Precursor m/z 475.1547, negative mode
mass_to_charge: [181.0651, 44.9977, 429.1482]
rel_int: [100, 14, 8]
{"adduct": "[M+HCOO]-", "candidate_formulas": "C22H26N2O5S (+0.6 ppm), C10H26F4N8O2S2 (+2.0 ppm), C15H29ClF5N2O2P (-2.4 ppm), C12H27N6O9P (-2.8 ppm); 100 CHNOPSFCl formulas within 5 ppm", "formula": "C22H26N2O5S", "fragments": "429.1482 C22H25N2O5S-", "smiles": "C1(C(=O)NCC2(OC)CCN(S(C)(=O)=O)CC2)c2ccccc2Oc2ccccc21", "instrument": "Orbitrap ID-X", "collision_energy": "20% (normalized)"}
